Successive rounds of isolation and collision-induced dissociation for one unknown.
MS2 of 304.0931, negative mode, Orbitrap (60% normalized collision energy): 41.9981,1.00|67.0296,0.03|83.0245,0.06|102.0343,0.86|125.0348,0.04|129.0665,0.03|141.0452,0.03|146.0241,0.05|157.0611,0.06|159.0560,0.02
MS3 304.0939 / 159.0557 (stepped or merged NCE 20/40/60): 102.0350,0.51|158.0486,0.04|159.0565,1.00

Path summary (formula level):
C14H14N3O5-, minus C5H7NO4 gives C9H7N2O-
{"adduct": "[M-H]-", "formula": "C14H15N3O5", "smiles": "COCCNC(=O)Cn1nc(C(=O)O)c2ccccc2c1=O"}
